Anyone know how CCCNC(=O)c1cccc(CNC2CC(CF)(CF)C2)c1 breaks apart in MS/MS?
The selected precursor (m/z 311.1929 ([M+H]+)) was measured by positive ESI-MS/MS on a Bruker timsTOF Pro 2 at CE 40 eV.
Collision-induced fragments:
91.0549 31
119.0497 100 C8H7O+
134.0604 2 C8H8NO+
176.1075 3 C11H14NO+
CCS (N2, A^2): 184.3
